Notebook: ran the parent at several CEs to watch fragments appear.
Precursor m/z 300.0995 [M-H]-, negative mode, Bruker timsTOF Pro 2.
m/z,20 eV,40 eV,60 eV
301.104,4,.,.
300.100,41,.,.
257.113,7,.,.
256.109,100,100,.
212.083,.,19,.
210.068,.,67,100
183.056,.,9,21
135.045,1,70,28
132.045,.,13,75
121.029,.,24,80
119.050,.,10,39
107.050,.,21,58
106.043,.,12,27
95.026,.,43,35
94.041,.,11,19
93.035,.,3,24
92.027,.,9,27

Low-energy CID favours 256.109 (C14H14N3O2-), whereas high-energy CID favours 210.068 (C12H8N3O-).
Product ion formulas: 256.109 C14H14N3O2-; 212.083 C12H10N3O-; 210.068 C12H8N3O-; 135.045 C8H7O2-; 132.045 C8H6NO-; 121.029 C7H5O2-; 119.050 C8H7O-; 107.050 C7H7O-. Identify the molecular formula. C15H15N3O4. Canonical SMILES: O=C(O)c1cnc(N2CCOC(c3cccc(O)c3)C2)cn1.
